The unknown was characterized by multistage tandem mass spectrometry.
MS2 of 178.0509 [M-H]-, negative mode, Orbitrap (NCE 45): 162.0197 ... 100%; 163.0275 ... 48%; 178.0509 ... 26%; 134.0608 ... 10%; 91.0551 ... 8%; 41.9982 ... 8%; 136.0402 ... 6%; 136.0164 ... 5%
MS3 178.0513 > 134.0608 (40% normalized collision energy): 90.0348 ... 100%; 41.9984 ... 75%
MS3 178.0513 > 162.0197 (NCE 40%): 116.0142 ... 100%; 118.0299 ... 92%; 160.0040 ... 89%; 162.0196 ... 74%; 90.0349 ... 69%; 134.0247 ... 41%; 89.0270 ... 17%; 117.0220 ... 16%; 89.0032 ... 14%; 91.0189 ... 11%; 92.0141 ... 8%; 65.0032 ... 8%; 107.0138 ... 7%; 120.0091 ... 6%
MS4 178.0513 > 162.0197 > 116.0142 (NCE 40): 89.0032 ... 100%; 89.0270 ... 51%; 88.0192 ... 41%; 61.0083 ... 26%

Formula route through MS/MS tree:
C9H8NO3- -(CO2)-> C8H8NO-
C9H8NO3- -(CH4)-> C8H4NO3- -(CH2O2)-> C7H2NO-
FORMULA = C9H9NO3
CLASS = Isoindoles and derivatives / Isoindoles
SMILES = CC1NC(=O)c2cc(O)cc(O)c21
